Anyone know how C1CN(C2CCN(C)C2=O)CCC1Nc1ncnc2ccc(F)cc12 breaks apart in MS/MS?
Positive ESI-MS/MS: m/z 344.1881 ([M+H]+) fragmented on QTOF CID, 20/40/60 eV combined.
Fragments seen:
high, >30%:
127.0871,181.1341,344.1889
mid, 5-30%:
99.0922,110.0969,164.0627,179.1188
low, <5%:
82.0652,83.0727,98.0605,99.0679,112.1123
CCS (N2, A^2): 178.2
